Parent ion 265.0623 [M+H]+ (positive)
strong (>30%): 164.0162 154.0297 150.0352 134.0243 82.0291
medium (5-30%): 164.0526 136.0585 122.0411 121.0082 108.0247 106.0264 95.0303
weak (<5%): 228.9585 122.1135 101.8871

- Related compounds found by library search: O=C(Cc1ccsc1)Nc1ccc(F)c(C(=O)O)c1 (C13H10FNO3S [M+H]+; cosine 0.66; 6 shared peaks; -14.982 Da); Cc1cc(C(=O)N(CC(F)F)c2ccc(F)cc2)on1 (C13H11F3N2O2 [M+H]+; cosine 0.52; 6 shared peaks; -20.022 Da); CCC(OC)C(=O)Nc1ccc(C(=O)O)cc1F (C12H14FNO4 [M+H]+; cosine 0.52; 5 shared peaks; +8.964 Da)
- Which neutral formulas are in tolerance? C12H9FN2O4 (+1.5 ppm), C8H14ClN4O2P (+2.8 ppm), C9H13ClF4O2 (+3.8 ppm); 40 CHNOPSFCl formulas within 10 ppm
- Determine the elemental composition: C12H9FN2O4
- PRECURSOR_FORMULA: C12H10FN2O4+
- What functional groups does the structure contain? carboxylic acid; amide; benzene ring; aryl fluoride
- Assigned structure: Cc1cc(C(=O)Nc2ccc(F)c(C(=O)O)c2)on1
- Instrument: Bruker timsTOF Pro 2
- Collision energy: 40 eV
- CCS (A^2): 158.9
